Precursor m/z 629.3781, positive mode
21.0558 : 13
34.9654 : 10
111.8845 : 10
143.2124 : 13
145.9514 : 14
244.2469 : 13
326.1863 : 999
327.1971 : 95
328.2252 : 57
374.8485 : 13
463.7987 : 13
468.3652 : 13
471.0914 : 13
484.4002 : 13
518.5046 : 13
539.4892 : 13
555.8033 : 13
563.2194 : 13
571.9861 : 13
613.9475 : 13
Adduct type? [2M+Na]+
Formula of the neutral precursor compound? C17H25N3O2
Instrument: Bruker timsTOF Pro 2
Energy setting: 40 eV
CCS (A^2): 263.5
